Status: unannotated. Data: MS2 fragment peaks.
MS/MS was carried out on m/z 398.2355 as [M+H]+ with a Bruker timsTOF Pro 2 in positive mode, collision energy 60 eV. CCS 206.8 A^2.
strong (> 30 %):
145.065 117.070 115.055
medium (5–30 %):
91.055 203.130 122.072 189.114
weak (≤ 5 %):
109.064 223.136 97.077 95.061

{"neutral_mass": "397.2278", "precursor_ion": "C22H29FN5O+", "fragments": "203.130 C11H15N4+; 145.065 C10H9O+; 122.072 C6H8N3+; 117.070 C9H9+; 115.055 C9H7+", "formula": "C22H28FN5O", "rdbe": "11", "groups": "amide; aniline nitrogen; benzene ring; pyrrolidine; pyrimidine", "smiles": "C(=O)(c1ccc2c(c1)CCC2)N(C)CC1CC(F)CN1c1ccnc(N(C)C)n1"}
